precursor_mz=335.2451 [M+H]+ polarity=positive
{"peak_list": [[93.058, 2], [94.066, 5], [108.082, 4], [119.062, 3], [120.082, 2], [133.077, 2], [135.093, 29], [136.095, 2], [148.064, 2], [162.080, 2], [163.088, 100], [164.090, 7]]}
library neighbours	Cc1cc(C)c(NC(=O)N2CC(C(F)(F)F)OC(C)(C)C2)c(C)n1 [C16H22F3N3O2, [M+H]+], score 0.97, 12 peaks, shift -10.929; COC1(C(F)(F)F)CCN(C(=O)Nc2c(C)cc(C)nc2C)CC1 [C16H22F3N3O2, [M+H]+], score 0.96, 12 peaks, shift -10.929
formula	C18H30N4O2
fragments	163.088 C9H11N2O+, 135.093 C8H11N2+, 108.082 C7H10N+, 94.066 C6H8N+
smiles	Cc1cc(C)c(NC(=O)N2CCN(CC(C)(C)O)C(C)C2)c(C)n1
name	4-(2-hydroxy-2-methylpropyl)-3-methyl-N-(2,4,6-trimethylpyridin-3-yl)piperazine-1-carboxamide
instrument	Bruker timsTOF Pro 2
collision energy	60 eV
ccs	190.7
